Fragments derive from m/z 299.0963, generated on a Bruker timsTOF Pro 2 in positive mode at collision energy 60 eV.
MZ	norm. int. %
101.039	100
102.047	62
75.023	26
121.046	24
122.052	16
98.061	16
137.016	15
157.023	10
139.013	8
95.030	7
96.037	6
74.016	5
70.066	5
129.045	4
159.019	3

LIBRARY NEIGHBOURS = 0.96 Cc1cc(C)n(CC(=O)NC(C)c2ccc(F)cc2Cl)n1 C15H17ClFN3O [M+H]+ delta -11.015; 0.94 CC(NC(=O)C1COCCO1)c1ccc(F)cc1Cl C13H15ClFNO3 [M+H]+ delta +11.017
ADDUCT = [M+H]+
FORMULA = C14H16ClFN2O2
FRAGMENTS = 122.052 C8H7F+, 121.046 C8H6F+, 102.047 C8H6+, 101.039 C8H5+, 75.023 C6H3+
SMILES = CC(NC(=O)C1CCCC(=O)N1)c1cc(Cl)ccc1F
NAME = (2R)-N-[(1R)-1-(5-chloro-2-fluorophenyl)ethyl]-6-oxopiperidine-2-carboxamide
